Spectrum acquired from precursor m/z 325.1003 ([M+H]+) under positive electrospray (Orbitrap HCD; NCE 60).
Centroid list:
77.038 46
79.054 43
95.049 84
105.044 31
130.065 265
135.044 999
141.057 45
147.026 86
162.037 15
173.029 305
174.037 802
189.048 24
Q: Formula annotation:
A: C18H16N2O2S
Q: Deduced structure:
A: COc1ccccc1C(=O)NCc1cccnc1-c1cccs1
